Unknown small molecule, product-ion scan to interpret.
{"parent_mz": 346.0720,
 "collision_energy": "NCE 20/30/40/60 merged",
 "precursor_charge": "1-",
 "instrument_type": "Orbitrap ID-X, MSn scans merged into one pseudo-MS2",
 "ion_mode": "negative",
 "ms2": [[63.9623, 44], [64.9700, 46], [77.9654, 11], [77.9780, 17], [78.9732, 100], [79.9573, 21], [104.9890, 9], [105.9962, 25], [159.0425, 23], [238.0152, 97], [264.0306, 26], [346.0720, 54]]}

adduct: [M-H]-
formula: C15H16F3NO3S
smiles: CC(Cc1ccco1)NS(=O)(=O)Cc1ccc(C(F)(F)F)cc1
